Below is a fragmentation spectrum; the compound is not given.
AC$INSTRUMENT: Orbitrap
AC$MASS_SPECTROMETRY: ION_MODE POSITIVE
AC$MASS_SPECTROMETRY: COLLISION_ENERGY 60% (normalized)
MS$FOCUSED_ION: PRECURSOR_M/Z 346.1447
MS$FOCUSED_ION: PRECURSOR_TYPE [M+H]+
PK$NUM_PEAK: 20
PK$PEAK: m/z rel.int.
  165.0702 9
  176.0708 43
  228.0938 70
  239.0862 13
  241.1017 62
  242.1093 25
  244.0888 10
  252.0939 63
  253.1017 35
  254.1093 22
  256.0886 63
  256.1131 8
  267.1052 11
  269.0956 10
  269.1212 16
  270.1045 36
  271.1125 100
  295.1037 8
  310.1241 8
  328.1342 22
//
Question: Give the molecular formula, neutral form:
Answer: C22H19NO3
Question: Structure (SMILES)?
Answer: c1c(OC)ccc(C=CC(=O)NO)c1-c1ccc(-c2ccccc2)cc1
Question: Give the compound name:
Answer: HDAC8-IN-1
